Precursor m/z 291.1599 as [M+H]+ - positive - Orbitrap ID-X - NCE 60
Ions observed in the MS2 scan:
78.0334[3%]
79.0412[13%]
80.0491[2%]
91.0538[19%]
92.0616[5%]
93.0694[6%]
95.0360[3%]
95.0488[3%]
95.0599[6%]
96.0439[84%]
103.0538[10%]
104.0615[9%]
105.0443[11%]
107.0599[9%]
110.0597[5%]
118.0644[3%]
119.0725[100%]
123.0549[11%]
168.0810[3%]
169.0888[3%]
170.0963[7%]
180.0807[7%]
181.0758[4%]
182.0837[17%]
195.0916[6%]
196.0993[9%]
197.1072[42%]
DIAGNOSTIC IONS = 91.0538 = benzyl/tropylium
FORMULA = C18H18N4
SMILES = c1ccc(NCc2ccc(CNc3ccccn3)cc2)nc1
